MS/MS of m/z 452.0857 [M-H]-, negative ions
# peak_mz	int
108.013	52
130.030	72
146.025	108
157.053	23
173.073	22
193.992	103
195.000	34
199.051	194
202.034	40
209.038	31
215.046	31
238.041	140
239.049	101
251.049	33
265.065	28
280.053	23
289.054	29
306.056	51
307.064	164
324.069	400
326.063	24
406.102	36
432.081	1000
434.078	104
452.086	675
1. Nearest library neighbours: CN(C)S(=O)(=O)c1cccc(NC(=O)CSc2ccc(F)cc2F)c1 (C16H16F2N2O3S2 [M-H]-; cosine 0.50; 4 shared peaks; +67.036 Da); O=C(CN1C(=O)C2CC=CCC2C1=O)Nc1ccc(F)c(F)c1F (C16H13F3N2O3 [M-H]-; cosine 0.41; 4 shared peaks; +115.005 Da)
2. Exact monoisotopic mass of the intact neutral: 453.0925
3. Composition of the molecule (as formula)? C20H21ClFN3O4S
4. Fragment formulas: 432.081 C20H19ClN3O4S-; 307.064 C18H12ClN2O-; 306.056 C13H12N3O4S-; 199.051 C11H7N2O2-; 193.992 C8H4NO3S-; 130.030 C8H4NO-; 108.013 C2H6NO2S-
5. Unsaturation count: 11
6. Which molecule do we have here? 3-{4-[(3-chlorophenyl)methyl]-3-oxopiperazine-1-carbonyl}-N-ethyl-4-fluorobenzene-1-sulfonamide
7. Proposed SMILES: CCNS(=O)(=O)c1ccc(F)c(C(=O)N2CCN(Cc3cccc(Cl)c3)C(=O)C2)c1
8. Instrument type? Bruker timsTOF Pro 2
9. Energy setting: 20/40/60 eV combined
10. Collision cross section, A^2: 197.6
